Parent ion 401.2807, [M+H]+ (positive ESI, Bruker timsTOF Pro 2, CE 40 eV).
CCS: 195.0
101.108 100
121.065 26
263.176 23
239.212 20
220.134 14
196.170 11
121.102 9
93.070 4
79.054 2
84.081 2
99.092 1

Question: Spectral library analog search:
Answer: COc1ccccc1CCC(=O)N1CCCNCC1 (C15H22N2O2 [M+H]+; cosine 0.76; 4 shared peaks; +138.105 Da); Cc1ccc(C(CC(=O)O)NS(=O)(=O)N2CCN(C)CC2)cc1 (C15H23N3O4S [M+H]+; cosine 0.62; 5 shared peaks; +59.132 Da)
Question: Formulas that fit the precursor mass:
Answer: C15H38FN6O3P (+1.8 ppm), C24H36N2O3 (+2.1 ppm), C21H40ClF3O (+3.6 ppm), C19H37ClN6O (+4.2 ppm); 32 CHNOPSFCl formulas within 10 ppm
Question: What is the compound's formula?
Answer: C24H36N2O3
Question: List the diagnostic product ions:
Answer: 121.065 = methoxybenzyl
Question: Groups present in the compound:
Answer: amide; methoxy; benzene ring
Question: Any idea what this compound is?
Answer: 3-cyclohexyl-1-{4-[3-(4-methoxyphenyl)propanoyl]-1,4-diazepan-1-yl}propan-1-one
Question: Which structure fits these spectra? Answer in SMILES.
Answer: COc1ccc(CCC(=O)N2CCCN(C(=O)CCC3CCCCC3)CC2)cc1
